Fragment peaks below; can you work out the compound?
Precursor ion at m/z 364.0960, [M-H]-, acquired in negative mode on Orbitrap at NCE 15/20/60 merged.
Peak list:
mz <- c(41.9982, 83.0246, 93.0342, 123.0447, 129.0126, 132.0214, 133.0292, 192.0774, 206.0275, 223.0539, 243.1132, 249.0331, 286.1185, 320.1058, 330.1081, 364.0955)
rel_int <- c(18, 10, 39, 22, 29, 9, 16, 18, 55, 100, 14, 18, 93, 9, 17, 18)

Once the [M-H]- adduct is accounted for, M = 364.0960 + 1.0073 = 365.1033 Da.
My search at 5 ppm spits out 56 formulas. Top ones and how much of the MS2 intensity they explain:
C10H20N7O4PS -0.6 ppm, 100%
C14H21F2N3O2S2 -2.9 ppm, 97%
C16H19N3O5S -3.5 ppm, 100%
Result: C16H19N3O5S (-3.5 ppm, RDBE 9). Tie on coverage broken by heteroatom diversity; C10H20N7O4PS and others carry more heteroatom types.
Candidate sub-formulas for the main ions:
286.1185 C15H16N3O3-, loss of CH2O2S
223.0539 C10H11N2O2S-, loss of C6H7NO3
206.0275 C10H8NO2S-, loss of C6H10N2O3
192.0774 C9H10N3O2-, loss of C7H8O3S
129.0126 C4H5N2OS-, loss of C12H13NO4
93.0342 C6H5O-, loss of C10H13N3O4S
41.9982 CNO-, loss of C15H18N2O4S; cyanate
Record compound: amoxicillin [C16H19N3O5S] CC1(C)SC2C(NC(=O)C(N)c3ccc(O)cc3)C(=O)N2C1C(=O)O
Record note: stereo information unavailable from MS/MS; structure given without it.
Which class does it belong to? Beta lactams
Taxonomic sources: Podophyllum peltatum, Arundo donax
